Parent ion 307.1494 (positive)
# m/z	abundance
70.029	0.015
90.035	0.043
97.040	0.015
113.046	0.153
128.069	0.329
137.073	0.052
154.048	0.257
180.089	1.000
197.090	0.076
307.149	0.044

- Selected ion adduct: [M+H]+
- Theoretical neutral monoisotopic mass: 306.1416
- Composition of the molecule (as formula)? C11H17F3N6O
- Can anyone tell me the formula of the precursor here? C11H18F3N6O+
- Does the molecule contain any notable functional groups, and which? urea; trifluoromethyl
- Propose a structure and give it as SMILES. CC(NC(=O)N(C)CCC(F)(F)F)c1nnnn1C1CC1
- MS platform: Bruker timsTOF Pro 2
- Energy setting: 20 eV
- Collision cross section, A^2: 163.7
